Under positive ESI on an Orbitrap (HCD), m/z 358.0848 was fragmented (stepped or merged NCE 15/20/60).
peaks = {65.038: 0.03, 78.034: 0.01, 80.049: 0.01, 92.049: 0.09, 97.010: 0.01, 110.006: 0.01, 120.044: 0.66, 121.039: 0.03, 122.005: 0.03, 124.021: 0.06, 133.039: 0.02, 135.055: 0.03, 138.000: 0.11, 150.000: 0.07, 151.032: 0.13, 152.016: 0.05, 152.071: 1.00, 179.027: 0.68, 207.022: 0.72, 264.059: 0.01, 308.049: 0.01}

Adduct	[M+H]+
Formula	C17H15N3O4S
Fragments	207.022 C9H7N2O2S+; 179.027 C8H7N2OS+; 152.071 C8H10NO2+; 151.032 C7H7N2S+; 150.000 C7H4NOS+; 138.000 C6H4NOS+; 120.044 C7H6NO+; 92.049 C6H6N+
Smiles	COC(=O)c1ccccc1NC(=O)CSc1[nH]c(=O)cc(C)c1C#N
Name	methyl 2-({[(3-cyano-4-methyl-6-oxo-1,6-dihydro-2-pyridinyl)sulfanyl]acetyl}amino)benzoate
